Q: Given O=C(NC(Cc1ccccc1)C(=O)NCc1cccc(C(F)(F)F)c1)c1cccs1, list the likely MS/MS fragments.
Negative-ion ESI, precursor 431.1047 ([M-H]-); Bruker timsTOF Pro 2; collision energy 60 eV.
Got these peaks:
82.9961 (25); 97.0049 (100); 103.0553 (11); 116.0507 (3); 125.9998 (2); 131.0499 (2); 145.0271 (48); 165.9938 (4); 187.0533 (5); 229.0576 (2); 256.0453 (7)
Collision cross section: 200.1
